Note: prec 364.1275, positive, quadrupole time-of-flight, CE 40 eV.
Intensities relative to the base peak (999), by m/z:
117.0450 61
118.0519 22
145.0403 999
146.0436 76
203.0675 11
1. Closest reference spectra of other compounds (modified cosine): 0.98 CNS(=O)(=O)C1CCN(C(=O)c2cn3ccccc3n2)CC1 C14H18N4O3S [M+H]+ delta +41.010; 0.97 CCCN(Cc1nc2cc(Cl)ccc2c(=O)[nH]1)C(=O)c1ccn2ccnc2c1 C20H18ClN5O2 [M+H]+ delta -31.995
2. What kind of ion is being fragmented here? [M+H]+
3. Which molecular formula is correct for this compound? C18H16F3N3O2
4. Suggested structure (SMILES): c12ccc(C(=O)NCc3ccc(COCC(F)(F)F)cc3)cc1nc[nH]2
